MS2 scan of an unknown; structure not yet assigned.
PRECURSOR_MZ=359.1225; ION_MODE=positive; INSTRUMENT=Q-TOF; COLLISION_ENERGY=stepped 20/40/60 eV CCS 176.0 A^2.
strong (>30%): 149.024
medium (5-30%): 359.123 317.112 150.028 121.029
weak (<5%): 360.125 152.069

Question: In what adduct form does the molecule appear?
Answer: [M+H]+
Question: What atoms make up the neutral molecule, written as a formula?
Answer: C16H17F3N2O4
Question: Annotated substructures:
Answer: amide; benzene ring; piperidine; trifluoromethyl
Question: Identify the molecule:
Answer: N-[1-acetyl-6-(trifluoromethyl)piperidin-3-yl]-1,3-dioxaindane-5-carboxamide
Question: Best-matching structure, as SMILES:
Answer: CC(=O)N1CC(NC(=O)c2ccc3c(c2)OCO3)CCC1C(F)(F)F
